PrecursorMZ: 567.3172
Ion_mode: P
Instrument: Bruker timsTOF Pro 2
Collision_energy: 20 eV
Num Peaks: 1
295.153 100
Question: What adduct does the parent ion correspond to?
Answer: [2M+Na]+
Question: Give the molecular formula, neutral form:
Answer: C15H20N4O
Question: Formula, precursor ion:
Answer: C30H40N8NaO2+
